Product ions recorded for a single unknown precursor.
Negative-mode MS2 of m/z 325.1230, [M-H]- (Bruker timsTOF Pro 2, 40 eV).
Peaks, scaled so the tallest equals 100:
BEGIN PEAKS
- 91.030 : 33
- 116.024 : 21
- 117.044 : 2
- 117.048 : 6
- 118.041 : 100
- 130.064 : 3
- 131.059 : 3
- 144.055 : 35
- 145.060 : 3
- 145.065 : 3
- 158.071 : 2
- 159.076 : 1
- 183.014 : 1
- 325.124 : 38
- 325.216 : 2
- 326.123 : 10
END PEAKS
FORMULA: C18H19ClN4
NAME: 6-({1-[(4-chlorophenyl)methyl]piperidin-4-yl}amino)pyridine-3-carbonitrile
SMILES: N#Cc1ccc(NC2CCN(Cc3ccc(Cl)cc3)CC2)nc1
